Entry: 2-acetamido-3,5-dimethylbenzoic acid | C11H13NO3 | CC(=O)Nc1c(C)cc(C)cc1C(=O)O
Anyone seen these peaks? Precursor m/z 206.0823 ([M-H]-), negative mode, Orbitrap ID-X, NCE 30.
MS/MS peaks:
41.003, 18 "C2HO-"
120.082, 100 "C8H10N-"
144.082, 4 "C10H10N-"
162.092, 10 "C10H12NO-"
164.072, 38 "C9H10NO2-"
